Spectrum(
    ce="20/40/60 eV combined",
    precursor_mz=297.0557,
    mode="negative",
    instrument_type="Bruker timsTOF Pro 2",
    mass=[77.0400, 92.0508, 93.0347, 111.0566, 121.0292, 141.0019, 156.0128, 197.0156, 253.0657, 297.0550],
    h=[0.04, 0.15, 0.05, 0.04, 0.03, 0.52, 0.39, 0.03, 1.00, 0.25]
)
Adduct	[M-H]-
Neutral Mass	298.0623
Neutral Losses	CO2 (carbon dioxide) to 253.0657
Formula	C12H14N2O5S
Rdbe	7
Smiles	O=C(CNS(=O)(=O)c1ccc(C(=O)O)cc1)NC1CC1
Name	4-{[(cyclopropylcarbamoyl)methyl]sulfamoyl}benzoic acid
